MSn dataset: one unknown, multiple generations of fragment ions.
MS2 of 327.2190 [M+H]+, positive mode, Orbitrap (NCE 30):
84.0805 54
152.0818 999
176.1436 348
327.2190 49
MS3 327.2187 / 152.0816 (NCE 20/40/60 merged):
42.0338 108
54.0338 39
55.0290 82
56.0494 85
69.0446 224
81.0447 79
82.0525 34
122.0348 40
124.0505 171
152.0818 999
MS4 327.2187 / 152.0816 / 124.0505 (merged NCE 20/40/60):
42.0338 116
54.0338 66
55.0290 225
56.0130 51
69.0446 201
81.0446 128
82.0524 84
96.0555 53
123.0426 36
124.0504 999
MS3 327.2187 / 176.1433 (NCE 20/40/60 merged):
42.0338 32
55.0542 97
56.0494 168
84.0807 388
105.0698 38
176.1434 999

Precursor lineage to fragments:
C19H27N4O+, minus C12H17N gives C7H10N3O+, minus C2H4 gives C5H6N3O+
C19H27N4O+, minus C7H9N3O gives C12H18N+
What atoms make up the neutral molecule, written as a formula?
C19H26N4O
Any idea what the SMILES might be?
CCc1nn(C)cc1NC(=O)N1CCC(c2ccccc2C)CC1
